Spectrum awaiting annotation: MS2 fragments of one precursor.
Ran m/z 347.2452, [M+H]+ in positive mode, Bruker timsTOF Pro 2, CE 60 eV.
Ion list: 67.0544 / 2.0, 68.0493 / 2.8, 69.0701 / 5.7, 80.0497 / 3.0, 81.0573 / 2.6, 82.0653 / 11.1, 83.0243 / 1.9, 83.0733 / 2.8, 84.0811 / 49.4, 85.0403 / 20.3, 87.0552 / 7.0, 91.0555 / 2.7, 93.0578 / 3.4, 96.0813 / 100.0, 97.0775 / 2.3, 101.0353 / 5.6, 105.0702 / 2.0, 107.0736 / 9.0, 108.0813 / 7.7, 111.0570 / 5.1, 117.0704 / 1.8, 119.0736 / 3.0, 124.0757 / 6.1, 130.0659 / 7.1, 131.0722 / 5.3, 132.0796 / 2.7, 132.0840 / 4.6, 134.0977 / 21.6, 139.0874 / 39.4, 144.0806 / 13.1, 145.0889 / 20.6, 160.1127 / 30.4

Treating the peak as [M+H]+ leaves a neutral of 347.2452 - 1.0073 = 346.2379 Da.
Formula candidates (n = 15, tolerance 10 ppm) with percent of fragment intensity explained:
C16H31FN4O3 -0.3 ppm, 85%
C17H35N2O3P -1.8 ppm, 78%
C19H30N4O2 +3.0 ppm, 96%
C12H27FN10O +7.5 ppm, 83%
On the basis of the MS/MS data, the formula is C19H30N4O2 (+3.0 ppm; 7 rings and double bonds).
Fragment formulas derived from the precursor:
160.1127 C11H14N+, loss of C8H17N3O2
145.0889 C10H11N+, loss of C9H20N3O2
144.0806 C10H10N+, loss of C9H21N3O2
139.0874 C7H11N2O+, loss of C12H20N2O
134.0977 C9H12N+, loss of C10H19N3O2
96.0813 C6H10N+, loss of C13H21N3O2
85.0403 C3H5N2O+, loss of C16H26N2O
84.0811 C5H10N+, loss of C14H21N3O2; tetrahydropyridinium (piperidine type)
82.0653 C5H8N+, loss of C14H23N3O2
The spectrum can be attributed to 3-tert-butyl-1-(2-{4-[(4-methylphenyl)amino]piperidin-1-yl}acetyl)urea, C19H30N4O2, Cc1ccc(NC2CCN(CC(=O)NC(=O)NC(C)(C)C)CC2)cc1.
